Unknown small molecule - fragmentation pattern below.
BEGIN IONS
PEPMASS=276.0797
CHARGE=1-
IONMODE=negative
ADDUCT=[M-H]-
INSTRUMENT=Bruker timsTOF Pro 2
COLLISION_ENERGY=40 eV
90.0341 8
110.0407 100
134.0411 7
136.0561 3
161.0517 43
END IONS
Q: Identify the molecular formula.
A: C13H12FN3O3
Q: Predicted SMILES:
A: CC(NC(=O)c1ccn(-c2cccc(F)c2)n1)C(=O)O
